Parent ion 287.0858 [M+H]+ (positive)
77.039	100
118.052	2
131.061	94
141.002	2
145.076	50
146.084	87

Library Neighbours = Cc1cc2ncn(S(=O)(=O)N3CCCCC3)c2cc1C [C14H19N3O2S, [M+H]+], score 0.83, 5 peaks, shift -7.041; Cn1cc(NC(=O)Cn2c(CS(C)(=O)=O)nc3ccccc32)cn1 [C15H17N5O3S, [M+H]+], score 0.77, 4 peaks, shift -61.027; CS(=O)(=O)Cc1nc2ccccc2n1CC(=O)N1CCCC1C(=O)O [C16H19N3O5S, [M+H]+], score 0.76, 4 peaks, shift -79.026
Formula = C15H14N2O2S
Fragments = 146.084 C9H10N2+; 145.076 C9H9N2+; 131.061 C8H7N2+; 77.039 C6H5+
Groups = benzene ring; imidazole
Smiles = c1ccc(S(=O)(=O)n2cnc3cc(C)c(C)cc32)cc1
Name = 1-(benzenesulfonyl)-5,6-dimethyl-1H-1,3-benzodiazole
Instrument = Bruker timsTOF Pro 2
Collision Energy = 40 eV
Ccs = 161.7
